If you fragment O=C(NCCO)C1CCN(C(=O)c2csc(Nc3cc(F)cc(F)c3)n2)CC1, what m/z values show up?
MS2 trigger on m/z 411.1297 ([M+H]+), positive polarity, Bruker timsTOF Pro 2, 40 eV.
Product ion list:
239.009 (100), 257.020 (10), 322.083 (9), 211.014 (7), 112.077 (6), 268.035 (5)
Collision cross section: 188.6
